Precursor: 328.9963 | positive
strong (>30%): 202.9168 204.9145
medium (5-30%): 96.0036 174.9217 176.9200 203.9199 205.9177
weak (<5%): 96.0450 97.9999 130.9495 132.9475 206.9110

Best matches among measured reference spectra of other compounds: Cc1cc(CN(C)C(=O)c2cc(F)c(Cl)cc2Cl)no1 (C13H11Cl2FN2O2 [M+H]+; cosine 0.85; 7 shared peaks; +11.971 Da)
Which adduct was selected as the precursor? [M+H]+
Neutral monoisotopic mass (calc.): 327.9881
Provide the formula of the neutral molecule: C12H13BrN2O2S
Label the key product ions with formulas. 202.9168 C6H4BrOS+; 174.9217 C5H4BrS+; 96.0036 C5H4S+
Putative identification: 4-bromo-N,5-dimethyl-N-[(5-methyl-1,2-oxazol-3-yl)methyl]thiophene-2-carboxamide
Structure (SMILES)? Cc1cc(CN(C)C(=O)c2cc(Br)c(C)s2)no1
MS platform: Bruker timsTOF Pro 2
Energy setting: 40 eV
CCS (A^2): 163.2
